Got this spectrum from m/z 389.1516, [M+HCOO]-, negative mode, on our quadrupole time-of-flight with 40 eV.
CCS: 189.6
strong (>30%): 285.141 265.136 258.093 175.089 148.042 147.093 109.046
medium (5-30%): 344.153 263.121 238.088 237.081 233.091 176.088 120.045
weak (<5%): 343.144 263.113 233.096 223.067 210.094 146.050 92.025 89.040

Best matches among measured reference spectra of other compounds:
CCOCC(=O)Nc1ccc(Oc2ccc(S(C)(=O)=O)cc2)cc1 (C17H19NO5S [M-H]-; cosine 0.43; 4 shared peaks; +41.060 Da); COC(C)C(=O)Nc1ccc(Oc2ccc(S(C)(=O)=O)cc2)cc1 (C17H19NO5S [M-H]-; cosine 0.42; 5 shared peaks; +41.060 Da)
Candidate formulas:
C19H21FN2O3 (-0.6 ppm), C14H30ClO5P (+4.2 ppm), C14H24N4O4S (+4.6 ppm), C11H26ClFN6OS (-8.0 ppm); 64 CHNOPSFCl formulas within 10 ppm
Molecular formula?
C19H21FN2O3
Which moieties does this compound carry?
amide, benzene ring, aryl fluoride
Propose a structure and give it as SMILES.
Cc1ccc(F)c(C(=O)NCc2cccc(OCC(=O)NCC)c2)c1
